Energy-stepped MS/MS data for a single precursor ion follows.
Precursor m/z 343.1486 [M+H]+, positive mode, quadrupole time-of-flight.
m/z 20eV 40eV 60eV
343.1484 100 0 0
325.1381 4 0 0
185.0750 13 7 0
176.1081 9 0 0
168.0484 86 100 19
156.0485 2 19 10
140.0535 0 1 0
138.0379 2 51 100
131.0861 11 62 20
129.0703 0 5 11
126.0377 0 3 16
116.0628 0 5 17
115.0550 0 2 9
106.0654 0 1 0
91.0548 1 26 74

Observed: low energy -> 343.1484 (C19H23N2O2S+) base peak; high energy -> 138.0379 (C7H8NS+) base peak.
{"formula": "C19H22N2O2S", "smiles": "C=CCC(C(=O)NCCc1nc2c(s1)COCC2)c1ccccc1"}
